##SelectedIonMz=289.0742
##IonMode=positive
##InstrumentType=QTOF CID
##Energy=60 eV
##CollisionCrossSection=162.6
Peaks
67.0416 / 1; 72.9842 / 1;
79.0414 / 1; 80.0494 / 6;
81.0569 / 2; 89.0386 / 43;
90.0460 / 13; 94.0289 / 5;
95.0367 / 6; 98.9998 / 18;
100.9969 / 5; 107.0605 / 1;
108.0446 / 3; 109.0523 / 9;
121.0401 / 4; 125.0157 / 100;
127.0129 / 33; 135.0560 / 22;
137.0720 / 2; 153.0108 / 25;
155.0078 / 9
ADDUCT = [M+H]+
FRAGMENTS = 153.0108 C8H6ClO+; 125.0157 C7H6Cl+; 89.0386 C7H5+
FORMULA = C15H13ClN2O2
SMILES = c1(C(=O)N2CCOc3ccncc32)cccc(C)c1Cl
